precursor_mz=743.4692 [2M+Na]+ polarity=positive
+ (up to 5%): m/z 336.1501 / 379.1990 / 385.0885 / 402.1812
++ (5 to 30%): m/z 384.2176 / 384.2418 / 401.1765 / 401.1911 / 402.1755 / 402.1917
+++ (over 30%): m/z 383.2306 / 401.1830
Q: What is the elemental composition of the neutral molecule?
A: C21H32N2O3
Q: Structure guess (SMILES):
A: CC(CCc1ccc(OC(C)C)cc1)NC(=O)C1CC(=O)N(C(C)C)C1
Q: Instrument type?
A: Bruker timsTOF Pro 2
Q: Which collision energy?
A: 40 eV
Q: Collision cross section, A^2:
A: 273.4
